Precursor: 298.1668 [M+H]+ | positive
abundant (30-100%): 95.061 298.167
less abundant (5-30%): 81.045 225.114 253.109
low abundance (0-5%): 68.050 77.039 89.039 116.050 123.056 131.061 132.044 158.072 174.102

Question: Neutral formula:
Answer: C16H19N5O
Question: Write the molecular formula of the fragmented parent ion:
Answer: C16H20N5O+
Question: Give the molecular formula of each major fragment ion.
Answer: 253.109 C14H13N4O+, 225.114 C13H13N4+, 131.061 C8H7N2+, 95.061 C5H7N2+, 81.045 C4H5N2+
Question: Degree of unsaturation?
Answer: 10
Question: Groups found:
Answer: tertiary amine; benzene ring; imidazole
Question: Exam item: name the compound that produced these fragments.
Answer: dimethyl[(4-{5-[(2-methyl-1H-imidazol-1-yl)methyl]-1,2,4-oxadiazol-3-yl}phenyl)methyl]amine
Question: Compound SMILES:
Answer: Cc1nccn1Cc1nc(-c2ccc(CN(C)C)cc2)no1
Question: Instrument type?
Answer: Bruker timsTOF Pro 2
Question: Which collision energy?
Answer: stepped 20/40/60 eV
Question: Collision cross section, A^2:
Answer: 184.9
